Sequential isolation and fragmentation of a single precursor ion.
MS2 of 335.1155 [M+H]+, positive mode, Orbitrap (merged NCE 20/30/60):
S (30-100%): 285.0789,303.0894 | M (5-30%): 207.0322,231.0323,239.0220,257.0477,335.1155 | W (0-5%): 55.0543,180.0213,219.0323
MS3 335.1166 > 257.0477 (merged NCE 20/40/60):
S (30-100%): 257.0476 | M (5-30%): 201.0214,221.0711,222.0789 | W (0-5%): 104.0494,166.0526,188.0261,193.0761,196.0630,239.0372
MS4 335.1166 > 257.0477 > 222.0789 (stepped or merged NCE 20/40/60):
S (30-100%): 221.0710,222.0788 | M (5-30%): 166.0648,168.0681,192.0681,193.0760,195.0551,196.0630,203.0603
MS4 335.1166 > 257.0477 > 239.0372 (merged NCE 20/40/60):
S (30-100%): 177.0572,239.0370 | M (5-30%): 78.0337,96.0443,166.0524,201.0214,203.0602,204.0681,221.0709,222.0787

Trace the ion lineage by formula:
C17H20ClN2O3+ -(C3H10O2)-> C14H10ClN2O+ -(Cl)-> C14H10N2O+
C17H20ClN2O3+ -(C3H10O2)-> C14H10ClN2O+ -(H2O)-> C14H8ClN2+
Q: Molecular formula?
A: C17H19ClN2O3
Q: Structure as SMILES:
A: COC(=O)c1c(NC2CCCCC2)c2cccc(Cl)c2[nH]c1=O
Q: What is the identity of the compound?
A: METHYL 8-CHLORO-4-(CYCLOHEXYLAMINO)-2-OXO-1,2-DIHYDROQUINOLINE-3-CARBOXYLATE
